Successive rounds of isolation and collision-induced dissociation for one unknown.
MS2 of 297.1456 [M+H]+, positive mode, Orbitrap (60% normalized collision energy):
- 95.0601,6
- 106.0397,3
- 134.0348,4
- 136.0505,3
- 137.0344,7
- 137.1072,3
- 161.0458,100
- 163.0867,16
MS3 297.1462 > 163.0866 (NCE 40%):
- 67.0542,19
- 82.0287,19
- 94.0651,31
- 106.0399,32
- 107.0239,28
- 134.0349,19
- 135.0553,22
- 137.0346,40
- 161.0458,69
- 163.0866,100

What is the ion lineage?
C15H17N6O+ -(C6H6N4)-> C9H11N2O+
1. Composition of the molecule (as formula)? C15H16N6O
2. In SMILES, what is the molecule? Cn1nc2c(c1C(=O)Nc1ccc3ncnn3c1)CCCC2
